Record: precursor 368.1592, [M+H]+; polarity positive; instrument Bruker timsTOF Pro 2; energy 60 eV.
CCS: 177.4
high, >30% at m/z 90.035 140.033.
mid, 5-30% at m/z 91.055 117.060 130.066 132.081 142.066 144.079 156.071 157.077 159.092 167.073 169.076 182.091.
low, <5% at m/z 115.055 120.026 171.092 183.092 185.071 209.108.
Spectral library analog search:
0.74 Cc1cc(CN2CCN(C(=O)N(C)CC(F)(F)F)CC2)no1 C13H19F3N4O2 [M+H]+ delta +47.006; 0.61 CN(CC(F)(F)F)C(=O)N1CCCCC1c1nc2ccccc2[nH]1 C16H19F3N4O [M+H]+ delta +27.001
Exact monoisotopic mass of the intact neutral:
367.1508
Formula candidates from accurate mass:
C11H20F3N9S (+1.3 ppm), C9H22F4N7O2P (+2.9 ppm), C18H20F3N3O2 (+3.2 ppm), C10H24F3N5O4S (+4.9 ppm), C18H26ClN3OS (+9.3 ppm); 77 CHNOPSFCl formulas within 10 ppm
Give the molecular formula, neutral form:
C18H20F3N3O2
Peak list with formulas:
140.033 C4H5F3NO+; 117.060 C5H8FNO+; 91.055 C7H7+
The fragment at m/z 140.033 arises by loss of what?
C14H16N2O
Please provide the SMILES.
Cc1ccccc1-n1nccc1C1OCCC1C(=O)N(C)CC(F)(F)F
